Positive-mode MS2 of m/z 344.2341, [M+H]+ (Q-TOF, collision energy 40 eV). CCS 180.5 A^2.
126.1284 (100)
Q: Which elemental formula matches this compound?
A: C20H29N3O2
Q: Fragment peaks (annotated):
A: 126.1284 C8H16N+
Q: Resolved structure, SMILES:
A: CC(=O)Nc1cccc2c1CCN(C(=O)C(C)N1CCCCCC1)C2
